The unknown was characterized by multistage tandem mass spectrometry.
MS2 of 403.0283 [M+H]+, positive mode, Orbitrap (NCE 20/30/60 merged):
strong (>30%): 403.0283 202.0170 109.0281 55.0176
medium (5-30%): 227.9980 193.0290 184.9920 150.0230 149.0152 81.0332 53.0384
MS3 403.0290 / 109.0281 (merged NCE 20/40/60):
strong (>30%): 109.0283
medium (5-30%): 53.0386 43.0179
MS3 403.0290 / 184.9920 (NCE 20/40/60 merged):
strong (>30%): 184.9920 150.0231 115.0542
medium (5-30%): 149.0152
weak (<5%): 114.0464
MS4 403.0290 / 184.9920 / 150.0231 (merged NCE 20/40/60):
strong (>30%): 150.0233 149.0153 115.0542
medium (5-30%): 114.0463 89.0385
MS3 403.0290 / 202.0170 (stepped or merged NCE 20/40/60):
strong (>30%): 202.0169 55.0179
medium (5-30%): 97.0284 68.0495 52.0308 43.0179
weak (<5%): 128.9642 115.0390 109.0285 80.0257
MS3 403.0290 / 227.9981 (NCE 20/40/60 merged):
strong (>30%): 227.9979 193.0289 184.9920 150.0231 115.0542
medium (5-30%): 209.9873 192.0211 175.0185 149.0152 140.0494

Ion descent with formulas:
C16H17Cl2N2O4S+, minus C10H12Cl2N2O2S gives C6H5O2+
C16H17Cl2N2O4S+, minus C7H10N2O4S gives C9H7Cl2+, minus Cl gives C9H7Cl+
C16H17Cl2N2O4S+, minus C9H9Cl2N gives C7H8NO4S+
C16H17Cl2N2O4S+, minus C6H9NO3S gives C10H8Cl2NO+
Formula	C16H16Cl2N2O4S
Name	4-(5,7-dichloro-1,2,3,4-tetrahydroisoquinoline-2-carbonyl)-N,5-dimethylfuran-2-sulfonamide
Smiles	CNS(=O)(=O)c1cc(C(=O)N2CCc3c(Cl)cc(Cl)cc3C2)c(C)o1
